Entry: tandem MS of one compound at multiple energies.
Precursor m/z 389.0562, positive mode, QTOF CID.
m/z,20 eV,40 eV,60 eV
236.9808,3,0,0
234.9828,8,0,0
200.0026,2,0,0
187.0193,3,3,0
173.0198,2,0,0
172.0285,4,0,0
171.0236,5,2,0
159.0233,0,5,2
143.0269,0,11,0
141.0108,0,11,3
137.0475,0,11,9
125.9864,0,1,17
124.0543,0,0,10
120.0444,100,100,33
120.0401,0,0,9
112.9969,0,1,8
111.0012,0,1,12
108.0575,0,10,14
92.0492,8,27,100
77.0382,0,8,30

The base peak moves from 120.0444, C7H6NO+, at the lowest energy to 92.0492, C6H6N+, at the highest.
- How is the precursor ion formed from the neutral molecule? [M+NH4]+
- Formula: C15H14ClNO6S
- In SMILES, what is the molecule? COc1cc(S(=O)(=O)Nc2cccc(C(=O)O)c2)c(OC)cc1Cl
- Name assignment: 3-(4-chloro-2,5-dimethoxybenzenesulfonamido)benzoic acid
